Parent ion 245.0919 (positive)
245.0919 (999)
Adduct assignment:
[M+H]+
Mass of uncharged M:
244.0848
What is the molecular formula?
C13H12N2O3
Proposed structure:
O=C(O)c1nc(-c2ccccc2)n2c1COCC2
Instrument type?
Orbitrap ID-X
Which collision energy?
NCE 20
